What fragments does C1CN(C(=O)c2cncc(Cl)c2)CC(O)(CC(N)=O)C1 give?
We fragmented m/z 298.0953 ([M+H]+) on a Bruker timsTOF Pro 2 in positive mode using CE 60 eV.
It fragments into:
M/Z|int|Ion
75.010|3|C5HN+
76.019|26|C5H2N+
84.984|4|
111.995|100|C5H3ClN+
139.990|12|C6H3ClNO+
